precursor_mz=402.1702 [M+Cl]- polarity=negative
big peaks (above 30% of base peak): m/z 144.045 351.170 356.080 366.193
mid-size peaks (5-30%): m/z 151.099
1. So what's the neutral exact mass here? 367.2008
2. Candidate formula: C20H25N5O2
3. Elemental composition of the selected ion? C20H25ClN5O2-
4. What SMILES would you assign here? CCn1cnnc1C1CCN(C(=O)Cc2c[nH]c3ccc(OC)cc23)CC1
5. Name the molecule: 1-[4-(4-ethyl-4H-1,2,4-triazol-3-yl)piperidin-1-yl]-2-(5-methoxy-1H-indol-3-yl)ethan-1-one
6. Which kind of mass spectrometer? Orbitrap ID-X, MSn scans merged into one pseudo-MS2
7. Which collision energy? merged NCE 15/20/40/60
